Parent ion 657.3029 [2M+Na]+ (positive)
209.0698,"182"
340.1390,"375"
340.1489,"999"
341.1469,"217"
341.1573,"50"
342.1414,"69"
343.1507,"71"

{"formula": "C17H23N3OS", "precursor_ion": "C34H46N6NaO2S2+", "smiles": "CCN(CC)C(=O)C1CCN(c2snc3ccccc23)CC1", "instrument": "Bruker timsTOF Pro 2", "collision_energy": "20 eV", "ccs": "240.1"}
